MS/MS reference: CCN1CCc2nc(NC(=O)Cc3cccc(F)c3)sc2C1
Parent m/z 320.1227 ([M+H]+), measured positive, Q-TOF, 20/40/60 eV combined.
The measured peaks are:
strong (>30%): 127.0329 [C5H7N2S+] 263.0653 [C13H12FN2OS+]
medium (5-30%): 100.0214 109.0450 [C7H6F+] 265.0619
weak (<5%): 320.1225 [C16H19FN3OS+]
Collision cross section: 182.3
